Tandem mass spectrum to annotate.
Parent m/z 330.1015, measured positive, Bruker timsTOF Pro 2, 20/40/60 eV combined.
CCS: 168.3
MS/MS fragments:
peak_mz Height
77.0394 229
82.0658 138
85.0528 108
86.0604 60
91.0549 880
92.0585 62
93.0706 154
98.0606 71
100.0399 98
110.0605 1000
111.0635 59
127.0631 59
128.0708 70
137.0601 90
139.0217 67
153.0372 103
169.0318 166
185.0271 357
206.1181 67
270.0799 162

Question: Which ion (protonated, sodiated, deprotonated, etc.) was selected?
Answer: [M+H]+
Question: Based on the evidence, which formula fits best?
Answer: C14H19NO6S
Question: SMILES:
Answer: COc1ccc(C)cc1S(=O)(=O)N1CCOC(CC(=O)O)C1
Question: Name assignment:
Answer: 2-[4-(2-methoxy-5-methylbenzenesulfonyl)morpholin-2-yl]acetic acid
